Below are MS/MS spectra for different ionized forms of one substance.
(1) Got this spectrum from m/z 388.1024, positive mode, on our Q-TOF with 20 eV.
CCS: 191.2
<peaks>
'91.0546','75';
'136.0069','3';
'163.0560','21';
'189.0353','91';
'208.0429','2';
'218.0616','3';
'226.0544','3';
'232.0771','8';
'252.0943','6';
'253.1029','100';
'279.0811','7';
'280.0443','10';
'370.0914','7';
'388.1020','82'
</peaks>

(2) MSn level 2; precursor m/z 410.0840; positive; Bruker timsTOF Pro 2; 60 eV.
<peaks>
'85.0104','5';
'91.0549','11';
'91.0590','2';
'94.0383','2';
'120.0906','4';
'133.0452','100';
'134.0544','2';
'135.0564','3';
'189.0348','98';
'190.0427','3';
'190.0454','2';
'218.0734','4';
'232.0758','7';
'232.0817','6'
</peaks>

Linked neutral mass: 387.0951 from 388.1024 as [M+H]+; 387.0948 from 410.0840 as [M+Na]+
Q: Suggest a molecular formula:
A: C20H18FNO4S
Q: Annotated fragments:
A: from the [M+H]+ precursor, 280.0443 C13H11FNO3S+, 232.0771 C13H11FNO2+, 189.0353 C11H6FO2+, 163.0560 C10H8FO+, 91.0546 C7H7+
Q: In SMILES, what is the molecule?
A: O=C(NCCS(=O)(=O)Cc1ccccc1)c1ccc(-c2ccccc2F)o1
Q: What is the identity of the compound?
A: 5-(2-fluorophenyl)-N-(2-phenylmethanesulfonylethyl)furan-2-carboxamide
